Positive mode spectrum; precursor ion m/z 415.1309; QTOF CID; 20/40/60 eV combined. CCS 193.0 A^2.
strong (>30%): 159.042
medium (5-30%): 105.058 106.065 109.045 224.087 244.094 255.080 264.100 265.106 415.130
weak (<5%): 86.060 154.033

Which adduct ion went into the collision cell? [M+H]+. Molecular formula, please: C19H21F3N2O3S. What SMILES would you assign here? Cc1ccc(NCc2ccccc2C(F)(F)F)cc1S(=O)(=O)N1CCOCC1.
